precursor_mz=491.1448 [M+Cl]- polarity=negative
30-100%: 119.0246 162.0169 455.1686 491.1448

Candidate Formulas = C14H30ClFN10S2 (-3.3 ppm), C26H30Cl2N2O (+4.1 ppm), C24H23F3N4O2 (-4.2 ppm); 121 CHNOPSFCl formulas within 5 ppm
Formula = C24H23F3N4O2
Precursor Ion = C24H23ClF3N4O2-
Fragments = 455.1686 C24H22F3N4O2-, 162.0169 C6H3F3NO-, 119.0246 C6H3N2O-
Smiles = FC(F)(F)c1ccc(Oc2cccc(CC3CCN(C(=O)Nc4cccnc4)CC3)c2)nc1
Instrument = Orbitrap ID-X
Collision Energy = NCE 15/20/60 merged
